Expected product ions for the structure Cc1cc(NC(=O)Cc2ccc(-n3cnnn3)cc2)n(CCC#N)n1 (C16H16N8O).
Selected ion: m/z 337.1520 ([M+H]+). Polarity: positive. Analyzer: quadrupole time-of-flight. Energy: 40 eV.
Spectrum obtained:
peak_mz | Abundance | ion
131.0610 | 100 | 
98.0719 | 97 | C4H8N3+
151.0985 | 18 | C7H11N4+
110.0716 | 12 | C5H8N3+
134.0721 | 9 | C7H8N3+
81.0458 | 7 | C4H5N2+
104.0499 | 5 | C7H6N+
77.0392 | 3 | C6H5+
97.0639 | 2 | 
